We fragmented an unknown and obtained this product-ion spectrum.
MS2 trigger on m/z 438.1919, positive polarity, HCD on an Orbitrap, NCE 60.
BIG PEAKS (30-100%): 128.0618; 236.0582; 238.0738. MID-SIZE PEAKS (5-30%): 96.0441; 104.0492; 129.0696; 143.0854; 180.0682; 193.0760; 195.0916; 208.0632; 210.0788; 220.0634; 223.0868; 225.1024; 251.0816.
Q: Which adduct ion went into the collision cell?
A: [M+H]+
Q: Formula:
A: C26H23N5O2
Q: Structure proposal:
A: n1nc(C(=O)N2CC=C(c3ccccc3)CC2)c(-c2ccccn2)n1-c1ccccc1OC
